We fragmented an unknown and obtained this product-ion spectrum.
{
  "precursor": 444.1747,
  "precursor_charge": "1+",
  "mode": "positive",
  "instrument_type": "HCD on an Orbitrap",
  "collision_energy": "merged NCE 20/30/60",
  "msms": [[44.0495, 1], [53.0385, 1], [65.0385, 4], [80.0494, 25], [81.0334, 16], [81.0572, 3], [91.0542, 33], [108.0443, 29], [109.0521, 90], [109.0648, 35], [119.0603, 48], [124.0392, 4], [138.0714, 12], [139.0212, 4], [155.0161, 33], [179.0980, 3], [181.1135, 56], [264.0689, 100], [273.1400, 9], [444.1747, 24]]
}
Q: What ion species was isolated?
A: [M+H]+
Q: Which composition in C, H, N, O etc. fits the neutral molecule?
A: C23H26FN3O3S
Q: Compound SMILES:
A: Cc1ccc(S(=O)(=O)NCC(c2ccco2)N2CCN(c3ccccc3F)CC2)cc1
